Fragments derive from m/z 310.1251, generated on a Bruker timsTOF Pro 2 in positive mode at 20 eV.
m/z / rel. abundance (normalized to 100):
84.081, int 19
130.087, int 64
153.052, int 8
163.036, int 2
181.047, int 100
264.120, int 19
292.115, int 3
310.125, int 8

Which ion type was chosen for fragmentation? [M+H]+
Enter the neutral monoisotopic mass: 309.1176
Which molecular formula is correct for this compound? C16H17F2NO3
Motif-indicating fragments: 84.081 = tetrahydropyridinium (piperidine type)
Assigned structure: O=C(O)C1CCCCN1C(=O)C1CC1c1ccc(F)cc1F
